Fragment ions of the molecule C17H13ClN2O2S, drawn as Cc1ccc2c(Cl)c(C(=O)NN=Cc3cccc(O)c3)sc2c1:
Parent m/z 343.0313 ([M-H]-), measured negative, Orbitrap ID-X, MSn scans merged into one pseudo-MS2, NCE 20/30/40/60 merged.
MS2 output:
41.998 24 CNO-
90.035 9 C6H4N-
91.019 2 C6H3O-
118.030 100 C7H4NO-
133.029 10
161.035 23
180.988 58 C9H6ClS-
343.030 10 C17H12ClN2O2S-
